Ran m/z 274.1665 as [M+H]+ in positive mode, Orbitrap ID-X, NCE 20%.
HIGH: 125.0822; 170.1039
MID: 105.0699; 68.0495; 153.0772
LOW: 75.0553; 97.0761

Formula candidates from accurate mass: C6H21ClFN9 (-0.1 ppm), C14H19N5O (+1.0 ppm), C14H27NS2 (+2.7 ppm), C11H20FN5O2 (-3.2 ppm)
Which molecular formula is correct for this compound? C14H19N5O
Identify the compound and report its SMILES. CC(c1ccccc1)N(CC(N)=O)Cc1cn(C)nn1
